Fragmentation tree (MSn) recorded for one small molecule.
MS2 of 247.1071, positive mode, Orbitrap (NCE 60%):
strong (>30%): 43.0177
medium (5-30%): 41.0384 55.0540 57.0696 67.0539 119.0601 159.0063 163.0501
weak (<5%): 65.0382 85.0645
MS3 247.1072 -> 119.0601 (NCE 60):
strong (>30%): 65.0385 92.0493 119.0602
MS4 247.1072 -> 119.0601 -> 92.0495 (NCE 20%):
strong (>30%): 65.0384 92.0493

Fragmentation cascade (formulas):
C13H15N2O3+ -(C6H8O3)-> C7H7N2+ -(CHN)-> C6H6N+
Precursor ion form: [M+H]+
What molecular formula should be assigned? C13H14N2O3
Annotation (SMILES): O=C(O)c1ccc2c(c1)ncn2CC1CCCO1
